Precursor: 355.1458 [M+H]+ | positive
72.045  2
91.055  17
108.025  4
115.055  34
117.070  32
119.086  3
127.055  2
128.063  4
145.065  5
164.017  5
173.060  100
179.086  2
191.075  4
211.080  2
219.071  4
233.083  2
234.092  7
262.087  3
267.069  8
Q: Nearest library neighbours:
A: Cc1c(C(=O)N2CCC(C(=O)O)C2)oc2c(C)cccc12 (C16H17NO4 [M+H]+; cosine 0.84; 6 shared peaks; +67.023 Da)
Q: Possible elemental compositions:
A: C20H19FN2O3 (+1.6 ppm), C8H19F5N8S (+3.3 ppm), C14H20FN6O2P (+4.5 ppm); 79 CHNOPSFCl formulas within 10 ppm
Q: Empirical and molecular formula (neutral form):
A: C20H19FN2O3
Q: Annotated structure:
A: c1(C)cccc2c(C)c(C(=O)Nc3cc(C(=O)N(C)C)ccc3F)oc12
Q: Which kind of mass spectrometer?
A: Bruker timsTOF Pro 2
Q: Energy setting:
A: 60 eV
Q: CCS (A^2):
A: 190.1
